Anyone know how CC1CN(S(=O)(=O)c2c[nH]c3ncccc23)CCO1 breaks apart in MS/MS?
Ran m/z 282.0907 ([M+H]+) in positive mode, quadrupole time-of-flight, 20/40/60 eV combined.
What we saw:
- big peaks, above 30% of base peak: 118.0530 [C7H6N2+], 119.0604 [C7H7N2+], 282.0914 [C12H16N3O3S+]
- mid-size peaks, 5-30%: 91.0420, 100.0758 [C5H10NO+], 133.0400, 135.0558, 183.0227 [C7H7N2O2S+]
- small peaks, below 5%: 78.0341, 117.0452 [C7H5N2+], 181.0076 [C7H5N2O2S+]
